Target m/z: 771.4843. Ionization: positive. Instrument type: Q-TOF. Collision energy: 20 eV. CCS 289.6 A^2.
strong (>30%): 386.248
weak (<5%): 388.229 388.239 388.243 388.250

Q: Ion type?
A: [2M+H]+
Q: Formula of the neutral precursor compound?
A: C19H35N3O3S
Q: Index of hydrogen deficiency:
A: 4
